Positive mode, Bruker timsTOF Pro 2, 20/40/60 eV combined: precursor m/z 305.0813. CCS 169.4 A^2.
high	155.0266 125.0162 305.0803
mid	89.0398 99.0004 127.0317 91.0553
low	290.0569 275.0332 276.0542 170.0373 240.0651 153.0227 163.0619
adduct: [M+H]+
formula: C14H13ClN4O2
fragments: 155.0266 C8H8ClO+; 127.0317 C7H8Cl+; 125.0162 C7H6Cl+; 99.0004 C5H4Cl+; 89.0398 C7H5+
diagnostic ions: 125.0162 = chlorobenzyl, 91.0553 = benzyl/tropylium
groups: methoxy; benzene ring; pyrimidine; aryl chloride
smiles: COc1ccc(Cl)cc1CNc1ncnc2onc(C)c12
name: N-[(5-chloro-2-methoxyphenyl)methyl]-3-methyl-[1,2]oxazolo[5,4-d]pyrimidin-4-amine
